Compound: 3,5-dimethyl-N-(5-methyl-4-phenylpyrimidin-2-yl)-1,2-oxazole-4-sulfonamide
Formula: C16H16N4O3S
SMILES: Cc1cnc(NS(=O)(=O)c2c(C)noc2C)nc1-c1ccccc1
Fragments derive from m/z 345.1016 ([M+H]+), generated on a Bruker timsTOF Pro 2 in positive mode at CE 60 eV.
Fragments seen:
high (>30%) at m/z 104.050; 115.055; 142.064; 184.087 [C11H10N3+].
mid (5-30%) at m/z 116.051; 130.066; 140.050 [C10H6N+]; 157.076 [C10H9N2+]; 167.061 [C11H7N2+]; 186.103 [C11H12N3+].
